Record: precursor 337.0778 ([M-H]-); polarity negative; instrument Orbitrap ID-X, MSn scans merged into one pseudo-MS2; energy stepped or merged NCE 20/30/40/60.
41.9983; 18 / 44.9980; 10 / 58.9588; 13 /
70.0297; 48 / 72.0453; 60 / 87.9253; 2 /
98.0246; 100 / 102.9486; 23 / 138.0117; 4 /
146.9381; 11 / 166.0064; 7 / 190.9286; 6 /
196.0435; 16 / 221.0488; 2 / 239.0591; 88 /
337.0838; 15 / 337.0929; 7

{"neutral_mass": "338.0856", "candidate_formulas": "C16H19ClN2O2S (-1.5 ppm), C14H13ClF2N6 (-2.2 ppm), C17H11F5N2 (+2.5 ppm), C12H22Cl2F2O4 (-3.7 ppm), C11H13F3N4O5 (+3.8 ppm); 52 CHNOPSFCl formulas within 5 ppm", "formula": "C16H19ClN2O2S", "precursor_ion": "C16H18ClN2O2S-", "diagnostic_ions": "41.9983 = cyanate", "smiles": "CC(O)(CNC(=O)NCc1ccc(Cl)cc1)Cc1ccsc1"}
